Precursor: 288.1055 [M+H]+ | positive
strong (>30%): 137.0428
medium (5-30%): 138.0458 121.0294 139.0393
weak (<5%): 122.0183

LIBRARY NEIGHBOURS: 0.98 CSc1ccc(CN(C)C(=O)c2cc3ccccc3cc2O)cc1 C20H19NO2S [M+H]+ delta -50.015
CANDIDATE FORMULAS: C14H11F2N5 (-0.1 ppm), C16H17NO2S (+0.8 ppm), C10H20Cl2FN3O (+5.1 ppm); 32 CHNOPSFCl formulas within 10 ppm
FORMULA: C16H17NO2S
FRAGMENTS: 137.0428 C8H9S+, 121.0294 C7H5O2+
SMILES: c1cc(CN(C)C(=O)c2ccccc2O)ccc1SC
INSTRUMENT: Bruker timsTOF Pro 2
COLLISION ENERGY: 20 eV
CCS: 168.9
